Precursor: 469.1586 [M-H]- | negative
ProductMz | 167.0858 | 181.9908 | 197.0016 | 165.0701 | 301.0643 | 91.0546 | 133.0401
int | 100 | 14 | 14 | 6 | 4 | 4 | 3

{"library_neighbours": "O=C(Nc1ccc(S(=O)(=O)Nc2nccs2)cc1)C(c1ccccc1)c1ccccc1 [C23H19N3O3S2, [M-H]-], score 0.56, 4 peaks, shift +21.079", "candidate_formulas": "C28H26N2O3S (-1.1 ppm), C20H28ClFN6O2S (-1.8 ppm), C17H29Cl2F5N4O (+4.3 ppm); 157 CHNOPSFCl formulas within 5 ppm", "formula": "C28H26N2O3S", "name": "2,2-diphenyl-N-(4-{[(2-phenylethyl)amino]sulfonyl}phenyl)acetamide", "smiles": "O=C(Nc1ccc(S(=O)(=O)NCCc2ccccc2)cc1)C(c1ccccc1)c1ccccc1", "instrument": "Orbitrap ID-X", "collision_energy": "NCE 60%"}
